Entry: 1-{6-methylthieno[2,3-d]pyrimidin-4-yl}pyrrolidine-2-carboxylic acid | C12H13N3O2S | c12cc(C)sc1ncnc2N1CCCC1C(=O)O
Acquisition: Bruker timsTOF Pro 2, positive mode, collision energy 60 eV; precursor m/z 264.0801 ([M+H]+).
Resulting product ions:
        mz   height % assignment
--------------------------------
   78.0339          9     C5H4N+
   96.0030         12
   97.0108         15
  105.0450          9
  110.0188          7
  122.0064         38
  123.0138         34
  124.0218         41
  136.0218         22
  137.0272         49
  144.0563          8
  149.0174         70   C7H5N2S+
  150.0246         57   C7H6N2S+
  157.0639          7
  163.0326         13   C8H7N2S+
  164.0406         54
  166.0422          8   C7H8N3S+
  178.0438         28   C8H8N3S+
  190.0440        100   C9H8N3S+
CCS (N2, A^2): 156.2
